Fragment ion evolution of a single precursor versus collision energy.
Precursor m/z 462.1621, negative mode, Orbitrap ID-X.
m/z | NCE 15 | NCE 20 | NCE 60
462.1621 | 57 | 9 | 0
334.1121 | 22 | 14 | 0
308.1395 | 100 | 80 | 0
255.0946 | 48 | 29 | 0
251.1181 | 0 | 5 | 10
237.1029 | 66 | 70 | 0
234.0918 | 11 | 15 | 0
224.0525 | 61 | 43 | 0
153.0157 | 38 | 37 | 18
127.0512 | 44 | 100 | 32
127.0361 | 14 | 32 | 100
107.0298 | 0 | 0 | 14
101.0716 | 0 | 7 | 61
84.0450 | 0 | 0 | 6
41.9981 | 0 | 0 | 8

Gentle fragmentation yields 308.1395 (C18H18N3O2-) as the main ion, while stronger fragmentation makes 127.0361 (C7H5F2-) the main ion.
{"adduct": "[M-H]-", "fragments": "308.1395 C18H18N3O2-; 255.0946 C12H13F2N2O2-; 237.1029 C15H13N2O-; 234.0918 C16H12NO-; 224.0525 C11H8F2NO2-; 153.0157 C8H3F2O-; 127.0512 C5H7N2O2-; 127.0361 C7H5F2-", "formula": "C26H23F2N3O3", "smiles": "CC(NC(=O)Cc1cc(F)cc(F)c1)C(=O)NC1C(=O)N(C)c2ccccc2-c2ccccc21"}
